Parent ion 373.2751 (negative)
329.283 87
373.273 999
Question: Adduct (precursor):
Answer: [M-H]-
Question: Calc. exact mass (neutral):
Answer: 374.2821
Question: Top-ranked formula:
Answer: C24H38O3
Question: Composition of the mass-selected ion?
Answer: C24H37O3-
Question: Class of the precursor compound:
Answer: Benzene and substituted derivatives / Benzoic acids and derivatives
Question: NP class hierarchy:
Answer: Polyketides; Aromatic polyketides; Catechols with side chains
Question: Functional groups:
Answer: carboxylic acid; phenol; benzene ring; long alkyl chain
Question: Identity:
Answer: Ginkgolic acid C17:1
Question: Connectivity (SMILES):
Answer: C(CC)CCCC=CCCCCCCCCCc1cccc(O)c1C(=O)O
Question: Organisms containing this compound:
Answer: Ginkgo biloba
Question: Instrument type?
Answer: Orbitrap ID-X
Question: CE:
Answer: NCE 20%
